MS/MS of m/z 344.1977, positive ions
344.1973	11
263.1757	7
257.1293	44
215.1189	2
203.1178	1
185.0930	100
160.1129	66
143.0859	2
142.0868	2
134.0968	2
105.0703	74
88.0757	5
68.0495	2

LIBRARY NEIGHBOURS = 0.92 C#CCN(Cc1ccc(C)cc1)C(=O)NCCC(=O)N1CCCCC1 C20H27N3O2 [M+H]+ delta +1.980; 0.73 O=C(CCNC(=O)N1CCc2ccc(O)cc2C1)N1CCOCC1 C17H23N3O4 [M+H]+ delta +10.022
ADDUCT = [M+H]+
NEUTRAL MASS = 343.1896
FORMULA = C19H25N3O3
FRAGMENTS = 257.1293 C15H17N2O2+, 185.0930 C8H13N2O3+, 160.1129 C11H14N+, 105.0703 C8H9+, 88.0757 C4H10NO+
SMILES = C(=O)(CCNC(=O)N(CC#C)Cc1ccc(C)cc1)N1CCOCC1
INSTRUMENT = Bruker timsTOF Pro 2
COLLISION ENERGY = 20 eV
CCS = 187.0
